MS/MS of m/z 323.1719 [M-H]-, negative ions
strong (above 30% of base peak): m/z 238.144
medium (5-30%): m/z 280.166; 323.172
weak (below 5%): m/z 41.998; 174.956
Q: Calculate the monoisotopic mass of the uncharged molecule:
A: 324.1798
Q: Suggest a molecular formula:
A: C15H24N4O4
Q: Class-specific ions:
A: 41.998 = cyanate
Q: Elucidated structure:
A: NC(=O)c1noc(C(CCCC2CCCCC2)CC(=O)NO)n1
Q: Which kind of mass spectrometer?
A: Orbitrap ID-X
Q: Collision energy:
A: NCE 15
